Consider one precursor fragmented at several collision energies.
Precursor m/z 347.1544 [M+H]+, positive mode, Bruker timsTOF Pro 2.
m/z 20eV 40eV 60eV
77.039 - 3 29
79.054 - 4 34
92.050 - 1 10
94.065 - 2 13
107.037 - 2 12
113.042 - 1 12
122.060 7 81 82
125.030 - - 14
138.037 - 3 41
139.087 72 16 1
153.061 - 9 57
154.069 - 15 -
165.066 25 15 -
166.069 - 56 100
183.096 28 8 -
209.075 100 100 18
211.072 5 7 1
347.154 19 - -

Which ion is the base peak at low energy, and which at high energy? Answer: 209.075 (C10H13N2OS+) and 166.069 (C9H12NS+), respectively.
{"formula": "C17H22N4O2S", "smiles": "COc1cccc(CNC(=O)NCCc2nc3c(s2)CCCC3)n1"}
